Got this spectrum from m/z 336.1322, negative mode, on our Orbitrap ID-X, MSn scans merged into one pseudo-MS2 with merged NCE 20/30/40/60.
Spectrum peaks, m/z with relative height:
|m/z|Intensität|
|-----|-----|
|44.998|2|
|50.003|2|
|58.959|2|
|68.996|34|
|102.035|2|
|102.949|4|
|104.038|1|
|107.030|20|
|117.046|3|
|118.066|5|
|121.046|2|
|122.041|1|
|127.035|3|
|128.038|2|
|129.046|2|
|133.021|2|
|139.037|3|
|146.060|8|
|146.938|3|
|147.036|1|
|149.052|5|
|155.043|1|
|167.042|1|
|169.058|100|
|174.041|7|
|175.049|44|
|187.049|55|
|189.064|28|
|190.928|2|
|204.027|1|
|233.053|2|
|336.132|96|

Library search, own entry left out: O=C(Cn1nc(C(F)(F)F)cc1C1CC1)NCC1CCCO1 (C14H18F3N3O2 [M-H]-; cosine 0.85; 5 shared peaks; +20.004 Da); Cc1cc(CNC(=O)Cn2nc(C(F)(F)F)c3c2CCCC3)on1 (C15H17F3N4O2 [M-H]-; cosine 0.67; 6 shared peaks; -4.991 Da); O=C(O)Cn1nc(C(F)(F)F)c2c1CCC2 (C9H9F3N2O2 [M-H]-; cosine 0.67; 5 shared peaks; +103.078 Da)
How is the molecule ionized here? [M-H]-
Candidate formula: C17H18F3N3O
Major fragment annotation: 189.064 C8H8F3N2-; 187.049 C8H6F3N2-; 175.049 C7H6F3N2-; 169.058 C8H7F2N2-; 68.996 CF3-
Q: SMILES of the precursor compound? C1CC1c1cc(C(F)(F)F)nn1CC(=O)NC(C)c1ccccc1
